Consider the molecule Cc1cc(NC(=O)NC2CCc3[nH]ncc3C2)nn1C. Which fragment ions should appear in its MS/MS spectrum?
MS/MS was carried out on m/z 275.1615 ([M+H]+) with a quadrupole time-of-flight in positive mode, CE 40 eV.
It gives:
138.104 2
138.067 65
121.077 100
112.088 23
110.072 6
104.051 4
97.064 3
94.066 19
80.051 2
77.040 4
